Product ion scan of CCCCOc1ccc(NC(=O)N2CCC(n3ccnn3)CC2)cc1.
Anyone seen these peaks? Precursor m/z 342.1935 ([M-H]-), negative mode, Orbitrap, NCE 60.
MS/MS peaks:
* 134.024 100
* 68.025 53 C2H2N3-
* 172.076 17 C11H10NO-
* 118.029 16 C7H4NO-
* 241.108 15 C13H13N4O-
* 123.092 6 C7H11N2-
* 106.029 4 C6H4NO-
* 107.037 4
* 41.998 4 CNO-
* 160.076 3 C10H10NO-
* 170.060 3
* 146.061 3 C9H8NO-
